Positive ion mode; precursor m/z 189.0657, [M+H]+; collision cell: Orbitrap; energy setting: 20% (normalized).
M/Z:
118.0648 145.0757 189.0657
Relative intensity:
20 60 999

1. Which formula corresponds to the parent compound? C10H8N2O2
2. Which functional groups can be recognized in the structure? carboxylic acid, benzene ring, imidazole
3. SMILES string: O=C(O)c1ccc(-c2cnc[nH]2)cc1
4. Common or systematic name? 4-(1H-Imidazol-4-yl)benzoic Acid
